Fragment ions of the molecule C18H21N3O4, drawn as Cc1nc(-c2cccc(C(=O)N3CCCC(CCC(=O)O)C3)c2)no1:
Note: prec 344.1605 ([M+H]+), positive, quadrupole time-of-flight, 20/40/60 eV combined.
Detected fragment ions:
m/z,height,annotation
187.051,100,C10H7N2O2+
344.161,21,C18H22N3O4+
117.046,13,C7H5N2+
159.056,10,C9H7N2O+
90.035,5,C6H4N+
326.150,4,C18H20N3O3+
CCS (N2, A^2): 183.1
